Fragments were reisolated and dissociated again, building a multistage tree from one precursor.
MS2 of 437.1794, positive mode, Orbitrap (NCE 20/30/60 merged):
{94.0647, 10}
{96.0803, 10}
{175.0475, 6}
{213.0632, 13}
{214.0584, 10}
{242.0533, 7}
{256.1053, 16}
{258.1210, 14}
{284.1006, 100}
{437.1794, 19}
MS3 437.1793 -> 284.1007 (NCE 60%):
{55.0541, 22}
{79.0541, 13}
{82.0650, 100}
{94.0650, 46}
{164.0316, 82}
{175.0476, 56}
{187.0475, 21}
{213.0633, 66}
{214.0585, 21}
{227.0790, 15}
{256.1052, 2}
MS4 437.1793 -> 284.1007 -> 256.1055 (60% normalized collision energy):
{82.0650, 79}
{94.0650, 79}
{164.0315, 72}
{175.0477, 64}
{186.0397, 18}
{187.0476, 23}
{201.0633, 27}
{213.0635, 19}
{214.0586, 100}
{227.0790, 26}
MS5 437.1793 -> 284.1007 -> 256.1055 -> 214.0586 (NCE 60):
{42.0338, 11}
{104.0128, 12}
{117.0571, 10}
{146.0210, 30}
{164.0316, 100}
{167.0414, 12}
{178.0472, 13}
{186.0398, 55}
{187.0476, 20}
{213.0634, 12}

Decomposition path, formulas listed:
C21H24F3N4O3+ -(C8H11NO2)-> C13H13F3N3O+ -(CO)-> C12H13F3N3+ -(C3H6)-> C9H7F3N3+
{"adduct": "[M+H]+", "formula": "C21H23F3N4O3", "smiles": "COc1cccc(NC(=O)N2CCC3CN(c4ccc(C(F)(F)F)cn4)CC32)c1OC"}
